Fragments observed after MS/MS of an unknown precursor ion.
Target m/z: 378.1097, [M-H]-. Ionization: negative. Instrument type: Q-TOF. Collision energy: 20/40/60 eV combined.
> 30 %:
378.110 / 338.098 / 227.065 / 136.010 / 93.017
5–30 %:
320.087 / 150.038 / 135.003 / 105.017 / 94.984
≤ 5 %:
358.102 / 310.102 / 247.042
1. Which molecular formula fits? C18H19F2N3O2S
2. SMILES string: Cc1nn(Cc2ccccc2)c2sc(C(=O)NCCC(O)C(F)F)cc12
3. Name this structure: 1-benzyl-N-(4,4-difluoro-3-hydroxybutyl)-3-methyl-1H-thieno[2,3-c]pyrazole-5-carboxamide
